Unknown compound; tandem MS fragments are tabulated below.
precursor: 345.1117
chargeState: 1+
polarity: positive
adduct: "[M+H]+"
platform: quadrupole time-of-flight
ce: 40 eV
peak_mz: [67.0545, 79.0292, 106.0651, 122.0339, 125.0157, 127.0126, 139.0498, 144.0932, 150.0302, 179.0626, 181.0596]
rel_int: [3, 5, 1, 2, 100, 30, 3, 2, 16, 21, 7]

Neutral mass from [M+H]+: 345.1117 - 1.0073 = 344.1044 Da.
Note: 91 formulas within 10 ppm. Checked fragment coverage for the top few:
C12H14F2N6O4 -0.1 ppm, 100%
C14H20N2O6S +0.6 ppm, 100%
C17H17ClN4O2 +1.2 ppm, 100%
C16H17N4O3P +1.7 ppm, 100%
C12H14F2N6O4 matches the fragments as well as C17H17ClN4O2; still, the formula is C17H17ClN4O2 (+1.2 ppm, RDBE 11).
Fragment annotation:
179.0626 C11H12Cl+, loss of C6H6N4O2
150.0302 C6H4N3O2+, loss of C11H14ClN
125.0157 C7H6Cl+, loss of C10H12N4O2; chlorobenzyl
79.0292 C4H3N2+, loss of C13H15ClN2O2
Suggested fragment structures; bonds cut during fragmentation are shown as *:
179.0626 *C1CCCC1c1ccc(Cl)cc1
150.0302 *C(=O)c1nccnc1C(N)=O
125.0157 *C(*)c1ccc(Cl)cc1
79.0292 *c1nccnc1*
Confirmed: NC(=O)c1nccnc1C(=O)NC1CCCC1c1ccc(Cl)cc1 (C17H17ClN4O2).
